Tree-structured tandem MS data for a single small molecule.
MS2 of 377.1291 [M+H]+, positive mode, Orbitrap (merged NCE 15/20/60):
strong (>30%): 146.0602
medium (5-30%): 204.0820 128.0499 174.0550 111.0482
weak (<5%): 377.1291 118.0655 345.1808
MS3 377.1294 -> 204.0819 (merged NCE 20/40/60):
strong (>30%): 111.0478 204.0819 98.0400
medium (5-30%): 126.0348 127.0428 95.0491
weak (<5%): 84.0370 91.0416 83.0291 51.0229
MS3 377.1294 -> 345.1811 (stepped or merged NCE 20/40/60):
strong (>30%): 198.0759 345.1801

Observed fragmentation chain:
C22H18FN2O3+ -(C10H7NO2)-> C12H11FNO+
FORMULA	C22H17FN2O3
SMILES	c1(NC(=O)C2CC(=O)Nc3ccccc32)c(F)cccc1Oc1ccccc1
